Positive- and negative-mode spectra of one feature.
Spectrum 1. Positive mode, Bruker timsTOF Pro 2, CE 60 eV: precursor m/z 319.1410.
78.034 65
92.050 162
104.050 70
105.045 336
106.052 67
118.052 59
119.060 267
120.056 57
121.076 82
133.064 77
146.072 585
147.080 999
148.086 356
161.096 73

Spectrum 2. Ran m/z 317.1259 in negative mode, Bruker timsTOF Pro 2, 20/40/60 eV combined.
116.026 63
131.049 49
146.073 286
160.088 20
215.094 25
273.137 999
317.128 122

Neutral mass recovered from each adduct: 318.1337 from 319.1410 as [M+H]+, 318.1332 from 317.1259 as [M-H]-.
formula: C15H18N4O4
fragments: from the [M-H]- precursor, 273.137 C14H17N4O2-, 146.073 C8H8N3-
smiles: Cc1cc(C(=O)N2CCOCC2CC(=O)O)c2cnn(C)c2n1
